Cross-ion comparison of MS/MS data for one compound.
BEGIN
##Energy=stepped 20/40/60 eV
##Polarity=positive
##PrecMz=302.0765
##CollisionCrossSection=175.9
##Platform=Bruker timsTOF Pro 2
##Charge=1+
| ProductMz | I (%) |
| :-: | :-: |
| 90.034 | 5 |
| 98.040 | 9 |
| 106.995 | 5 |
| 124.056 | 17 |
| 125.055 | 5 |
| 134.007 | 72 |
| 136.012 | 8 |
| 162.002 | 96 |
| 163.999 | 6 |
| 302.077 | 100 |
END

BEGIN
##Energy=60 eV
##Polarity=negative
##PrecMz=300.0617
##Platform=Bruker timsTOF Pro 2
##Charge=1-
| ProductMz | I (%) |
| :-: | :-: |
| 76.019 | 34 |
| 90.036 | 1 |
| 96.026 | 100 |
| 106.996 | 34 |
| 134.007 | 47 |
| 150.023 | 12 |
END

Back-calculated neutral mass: 301.0692 from 302.0765 as [M+H]+, 301.0690 from 300.0617 as [M-H]-.
Question: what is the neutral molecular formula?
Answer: C15H12FN3OS
Question: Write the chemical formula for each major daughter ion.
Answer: from the [M+H]+ precursor, 162.002 C8H4NOS+; 124.056 C7H7FN+; 98.040 C5H5FN+; 90.034 C6H4N+
Question: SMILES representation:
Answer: CC(NC(=O)c1ccc2ncsc2c1)c1cncc(F)c1
